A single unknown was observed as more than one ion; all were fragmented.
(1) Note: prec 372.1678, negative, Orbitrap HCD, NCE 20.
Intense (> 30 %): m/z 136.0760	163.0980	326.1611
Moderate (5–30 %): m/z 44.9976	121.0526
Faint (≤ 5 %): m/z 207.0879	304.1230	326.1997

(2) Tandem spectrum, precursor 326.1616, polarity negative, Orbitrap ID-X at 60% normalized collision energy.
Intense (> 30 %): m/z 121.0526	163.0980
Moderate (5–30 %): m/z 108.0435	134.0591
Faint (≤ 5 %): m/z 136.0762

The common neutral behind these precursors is 327.1696 from 372.1678 as [M+HCOO]-, 327.1689 from 326.1616 as [M-H]-.
Which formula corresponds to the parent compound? C17H21N5O2
Major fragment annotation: from the [M+HCOO]- precursor, 326.1611 C17H20N5O2-, 121.0526 C5H5N4-
Structural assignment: COc1ccc(C)cc1NC(=O)Nc1cnc(N2CCCC2)nc1
